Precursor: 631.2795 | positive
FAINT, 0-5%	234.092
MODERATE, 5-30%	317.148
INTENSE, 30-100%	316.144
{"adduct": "[2M+H]+", "formula": "C12H21N5O3S", "rdbe": "5", "groups": "sulfonamide; urea; pyrazole", "name": "4-methanesulfonyl-N-[(3-methyl-1H-pyrazol-4-yl)methyl]-1,4-diazepane-1-carboxamide", "smiles": "Cc1[nH]ncc1CNC(=O)N1CCCN(S(C)(=O)=O)CC1", "instrument": "Bruker timsTOF Pro 2", "collision_energy": "20 eV", "ccs": "230.6"}
